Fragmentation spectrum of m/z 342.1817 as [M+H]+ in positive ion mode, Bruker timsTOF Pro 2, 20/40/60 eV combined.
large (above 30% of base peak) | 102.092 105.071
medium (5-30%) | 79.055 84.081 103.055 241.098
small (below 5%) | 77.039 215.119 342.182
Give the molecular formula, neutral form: C19H23N3O3. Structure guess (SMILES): Cc1ccc(Cn2cccc(NC(=O)N3CCCC3CO)c2=O)cc1.
